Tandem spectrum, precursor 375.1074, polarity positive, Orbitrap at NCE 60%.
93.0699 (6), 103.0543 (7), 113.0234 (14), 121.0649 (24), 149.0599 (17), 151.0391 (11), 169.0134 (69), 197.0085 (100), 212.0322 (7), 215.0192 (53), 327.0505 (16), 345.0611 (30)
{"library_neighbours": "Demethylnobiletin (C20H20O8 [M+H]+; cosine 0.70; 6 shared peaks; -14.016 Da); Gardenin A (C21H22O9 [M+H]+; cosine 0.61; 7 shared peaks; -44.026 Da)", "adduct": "[M+H]+", "formula": "C19H18O8", "fragments": "345.0611 C17H13O8+, 327.0505 C17H11O7+", "class": "O-methylated flavonoids", "smiles": "COc1cccc(O)c1-c1cc(=O)c2c(O)c(OC)c(OC)c(OC)c2o1", "name": "Skullcapflavone II", "main_family": "Lamiaceae"}
